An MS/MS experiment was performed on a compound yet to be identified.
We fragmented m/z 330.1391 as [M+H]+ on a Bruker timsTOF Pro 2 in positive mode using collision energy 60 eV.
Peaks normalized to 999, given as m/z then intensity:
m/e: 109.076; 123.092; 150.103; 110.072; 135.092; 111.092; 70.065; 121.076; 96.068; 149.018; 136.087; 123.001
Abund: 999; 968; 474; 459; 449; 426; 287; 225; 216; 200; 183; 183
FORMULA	C16H19N5OS
NAME	N-(3-cyanothiophen-2-yl)-3-{2,3-dimethyl-5H,6H,7H,8H-imidazo[1,2-a]pyrazin-7-yl}propanamide
SMILES	C(CN1CCn2c(nc(C)c2C)C1)C(=O)Nc1sccc1C#N
